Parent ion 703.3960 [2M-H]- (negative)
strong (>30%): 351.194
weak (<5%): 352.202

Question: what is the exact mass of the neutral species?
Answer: 352.2012
Question: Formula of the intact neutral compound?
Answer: C19H24N6O
Question: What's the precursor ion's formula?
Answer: C38H47N12O2-
Question: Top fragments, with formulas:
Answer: 351.194 C19H23N6O-
Question: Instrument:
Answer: Bruker timsTOF Pro 2
Question: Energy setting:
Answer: 40 eV
Question: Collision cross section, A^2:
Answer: 263.6
